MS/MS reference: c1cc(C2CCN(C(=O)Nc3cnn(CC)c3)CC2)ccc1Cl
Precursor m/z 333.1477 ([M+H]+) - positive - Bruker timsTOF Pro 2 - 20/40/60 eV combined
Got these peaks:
strong (>30%): 110.0352 [C4H4N3O+] 138.0667 [C6H8N3O+] 333.1482 [C17H22ClN4O+]
medium (5-30%): 125.0157 [C7H6Cl+] 196.0892 [C11H15ClN+]
weak (<5%): 82.0406 [C3H4N3+] 129.0702 [C10H9+]
Collision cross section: 192.5
